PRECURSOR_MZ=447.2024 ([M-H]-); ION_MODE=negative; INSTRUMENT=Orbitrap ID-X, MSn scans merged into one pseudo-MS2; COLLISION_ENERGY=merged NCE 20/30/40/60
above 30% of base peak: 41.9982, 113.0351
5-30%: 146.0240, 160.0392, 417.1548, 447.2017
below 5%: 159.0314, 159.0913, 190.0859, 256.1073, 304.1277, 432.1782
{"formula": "C25H28N4O4", "neutral_losses": "CH3 (a methyl radical) to 432.1782", "diagnostic_ions": "41.9982 = cyanate", "class": "Organic acids and derivatives / Carboxylic acids and derivatives", "groups": "amide, methoxy, benzene ring, indole", "smiles": "COc1ccc(OC)c2c1cc(C(=O)NC(C)C(=O)NCCc1c[nH]c3ccccc13)n2C", "name": "N-((2S)-1-((2-(1H-indol-3-yl)ethyl)amino)-1-oxopropan-2-yl)-4,7-dimethoxy-1-methyl-1H-indole-2-carboxamide"}
